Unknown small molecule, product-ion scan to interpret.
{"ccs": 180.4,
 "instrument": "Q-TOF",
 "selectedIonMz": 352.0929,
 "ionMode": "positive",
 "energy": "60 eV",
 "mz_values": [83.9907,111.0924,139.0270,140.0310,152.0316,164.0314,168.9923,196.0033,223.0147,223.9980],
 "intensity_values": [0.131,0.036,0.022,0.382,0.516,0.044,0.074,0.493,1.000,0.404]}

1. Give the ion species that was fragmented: [M+H]+
2. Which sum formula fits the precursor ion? C16H16F2N3O2S+
3. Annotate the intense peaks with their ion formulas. 223.9980 C10H4F2NOS+; 223.0147 C10H5F2N2S+; 196.0033 C9H4F2NS+; 111.0924 C6H11N2+; 83.9907 C3H2NS+
4. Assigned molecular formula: C16H15F2N3O2S
5. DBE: 10
6. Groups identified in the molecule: amide, lactam, benzene ring, piperazine, thiazole, aryl fluoride
7. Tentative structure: O=C(c1csc(-c2ccc(F)c(F)c2)n1)N1CCNC(=O)C1(C)C
8. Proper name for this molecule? 4-[2-(3,4-difluorophenyl)-1,3-thiazole-4-carbonyl]-3,3-dimethylpiperazin-2-one
